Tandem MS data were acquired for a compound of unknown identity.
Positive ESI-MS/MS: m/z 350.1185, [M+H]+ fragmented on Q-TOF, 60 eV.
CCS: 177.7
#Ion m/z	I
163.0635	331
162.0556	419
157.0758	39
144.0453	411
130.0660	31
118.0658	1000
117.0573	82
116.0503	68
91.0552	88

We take [M+H]+, so the intact neutral weighs 350.1185 - 1.0073 = 349.1112 Da.
Mass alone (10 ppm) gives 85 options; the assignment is C16H19N3O4S, error +4.6 ppm, RDBE 9.
Identify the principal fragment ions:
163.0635 C9H9NO2+, loss of C7H11N2O2S
162.0556 C9H8NO2+, loss of C7H12N2O2S
144.0453 C9H6NO+, loss of C7H14N2O3S
118.0658 C8H8N+, loss of C8H12N2O4S
91.0552 C7H7+, loss of C9H13N3O4S; benzyl/tropylium
We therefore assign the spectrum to c1c(S(=O)(=O)N2CCc3ccc(C(=O)O)cc32)ncn1CC(C)C, a compound of formula C16H19N3O4S.
